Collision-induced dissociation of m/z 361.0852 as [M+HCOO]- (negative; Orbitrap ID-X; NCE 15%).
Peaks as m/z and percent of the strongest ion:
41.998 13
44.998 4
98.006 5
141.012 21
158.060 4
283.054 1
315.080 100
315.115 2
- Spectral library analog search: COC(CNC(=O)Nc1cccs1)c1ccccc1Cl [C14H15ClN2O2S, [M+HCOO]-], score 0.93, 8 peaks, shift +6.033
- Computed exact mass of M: 316.0882
- Candidate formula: C16H16N2O3S
- Moieties: methoxy, urea, benzene ring, furan, thiophene
- SMILES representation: COC(CNC(=O)Nc1cccs1)c1cc2ccccc2o1
